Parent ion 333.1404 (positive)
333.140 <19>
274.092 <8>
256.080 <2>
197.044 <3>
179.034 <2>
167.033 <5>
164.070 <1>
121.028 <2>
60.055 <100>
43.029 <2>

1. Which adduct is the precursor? [M+H]+
2. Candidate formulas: C12H20N4O7 (-0.2 ppm), C10H22F2N4O4S (+0.4 ppm), C9H20F3N6O2P (-1.9 ppm), C15H19F3N2O3 (-5.0 ppm); 33 CHNOPSFCl formulas within 5 ppm
3. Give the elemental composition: C12H20N4O7
4. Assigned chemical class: Organic acids and derivatives > Carboxylic acids and derivatives > Carboxylic acid derivatives
5. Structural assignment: CC(=O)NC1C(N=C(N)N)C=C(C(=O)O)OC1C(O)C(O)CO
6. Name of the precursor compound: Zanamivir
7. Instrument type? Orbitrap ID-X
8. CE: NCE 20%
